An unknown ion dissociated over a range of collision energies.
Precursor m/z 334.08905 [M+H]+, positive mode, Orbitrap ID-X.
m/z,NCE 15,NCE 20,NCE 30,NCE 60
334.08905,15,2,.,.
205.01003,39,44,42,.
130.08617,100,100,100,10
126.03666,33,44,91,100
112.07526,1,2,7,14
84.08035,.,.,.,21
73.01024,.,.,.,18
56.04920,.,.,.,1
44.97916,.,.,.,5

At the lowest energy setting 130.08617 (C6H12NO2+) is the base peak; at the highest, 126.03666 (C6H8NS+) is.
{"formula": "C12H19N3O4S2", "smiles": "Cc1csc(C(C)NS(=O)(=O)N2CCCC(C(=O)O)C2)n1"}
